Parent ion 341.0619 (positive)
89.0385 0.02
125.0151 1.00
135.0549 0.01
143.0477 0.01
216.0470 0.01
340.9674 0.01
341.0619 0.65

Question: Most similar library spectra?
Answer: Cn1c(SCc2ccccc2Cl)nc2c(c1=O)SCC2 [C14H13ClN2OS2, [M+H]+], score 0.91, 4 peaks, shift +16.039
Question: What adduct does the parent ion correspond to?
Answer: [M+H]+
Question: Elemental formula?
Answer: C17H13ClN4S
Question: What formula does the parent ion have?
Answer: C17H14ClN4S+
Question: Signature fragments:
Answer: 125.0151 = chlorobenzyl
Question: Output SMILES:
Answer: c12ccccc1c1nn(C)c(=S)nc1n2Cc1ccccc1Cl
Question: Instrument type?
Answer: Orbitrap ID-X
Question: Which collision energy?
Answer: stepped or merged NCE 20/45/60
